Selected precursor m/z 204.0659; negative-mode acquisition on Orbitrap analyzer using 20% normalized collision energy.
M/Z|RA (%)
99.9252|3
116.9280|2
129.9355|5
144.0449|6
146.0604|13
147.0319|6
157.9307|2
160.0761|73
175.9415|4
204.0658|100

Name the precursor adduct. [M-H]-. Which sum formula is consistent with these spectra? C11H11NO3. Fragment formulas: 160.0761 C10H10NO-; 146.0604 C9H8NO-; 144.0449 C9H6NO-. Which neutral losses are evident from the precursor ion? CO2 (carbon dioxide) to 160.0761; C2H4O2 (acetic acid) to 144.0449. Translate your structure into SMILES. COc1ccc2c(ccn2CC(=O)O)c1. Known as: (5-methoxy-1H-indol-1-yl)acetic acid.
